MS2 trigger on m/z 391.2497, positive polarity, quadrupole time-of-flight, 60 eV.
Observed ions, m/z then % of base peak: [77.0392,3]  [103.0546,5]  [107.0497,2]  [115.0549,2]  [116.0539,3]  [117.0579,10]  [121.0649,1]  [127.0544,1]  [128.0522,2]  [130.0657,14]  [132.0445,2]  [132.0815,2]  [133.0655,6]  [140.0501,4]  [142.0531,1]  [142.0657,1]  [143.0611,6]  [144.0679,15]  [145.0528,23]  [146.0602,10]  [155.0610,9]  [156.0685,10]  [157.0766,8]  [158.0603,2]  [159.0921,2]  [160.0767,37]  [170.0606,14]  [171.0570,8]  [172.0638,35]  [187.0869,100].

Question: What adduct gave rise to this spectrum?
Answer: [M+H]+
Question: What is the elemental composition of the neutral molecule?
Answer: C24H30N4O
Question: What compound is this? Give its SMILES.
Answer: COc1cccc(-c2nn(C(C)(C)C)cc2CN2CCCC2c2ccncc2)c1
